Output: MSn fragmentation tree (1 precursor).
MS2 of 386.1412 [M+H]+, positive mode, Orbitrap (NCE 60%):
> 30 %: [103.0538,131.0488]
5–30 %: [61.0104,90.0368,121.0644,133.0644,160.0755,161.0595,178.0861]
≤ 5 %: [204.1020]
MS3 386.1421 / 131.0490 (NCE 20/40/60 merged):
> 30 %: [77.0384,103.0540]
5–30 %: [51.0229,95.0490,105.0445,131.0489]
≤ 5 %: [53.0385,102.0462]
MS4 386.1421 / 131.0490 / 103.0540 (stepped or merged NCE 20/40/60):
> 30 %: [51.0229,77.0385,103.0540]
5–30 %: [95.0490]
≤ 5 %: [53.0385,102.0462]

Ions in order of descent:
C21H24NO4S+, minus C12H17NO3S gives C9H7O+, minus CO gives C8H7+
{"formula": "C21H23NO4S", "smiles": "c1(C2CCN(C(=O)Cc3ccccc3OC)CCS2)ccc2c(c1)OCO2"}
